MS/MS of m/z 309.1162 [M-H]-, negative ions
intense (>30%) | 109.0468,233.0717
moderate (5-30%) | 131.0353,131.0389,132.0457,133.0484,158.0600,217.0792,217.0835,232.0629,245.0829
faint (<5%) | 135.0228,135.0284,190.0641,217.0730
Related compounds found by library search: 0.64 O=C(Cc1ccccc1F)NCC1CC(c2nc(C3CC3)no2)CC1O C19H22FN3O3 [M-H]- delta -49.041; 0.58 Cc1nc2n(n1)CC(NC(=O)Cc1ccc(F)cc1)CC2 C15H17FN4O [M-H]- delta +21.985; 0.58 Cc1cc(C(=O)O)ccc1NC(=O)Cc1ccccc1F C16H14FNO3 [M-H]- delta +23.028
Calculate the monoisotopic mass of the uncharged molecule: 310.1230
Formula: C17H15FN4O
Formula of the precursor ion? C17H14FN4O-
Substructures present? amide, benzene ring, aryl fluoride
What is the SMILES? Cn1cnnc1-c1cccc(NC(=O)Cc2ccccc2F)c1
Instrument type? Bruker timsTOF Pro 2
Which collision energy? 60 eV
Collision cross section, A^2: 176.8
